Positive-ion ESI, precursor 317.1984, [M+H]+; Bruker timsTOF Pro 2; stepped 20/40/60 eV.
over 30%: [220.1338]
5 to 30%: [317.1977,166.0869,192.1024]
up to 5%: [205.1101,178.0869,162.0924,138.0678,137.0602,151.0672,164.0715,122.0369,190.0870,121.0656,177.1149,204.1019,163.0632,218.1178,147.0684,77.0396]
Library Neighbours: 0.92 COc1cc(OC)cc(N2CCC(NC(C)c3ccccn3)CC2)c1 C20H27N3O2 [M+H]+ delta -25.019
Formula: C17H24N4O2
Smiles: c1cc(CNC2CCN(c3cc(OC)cc(OC)c3)CC2)n[nH]1
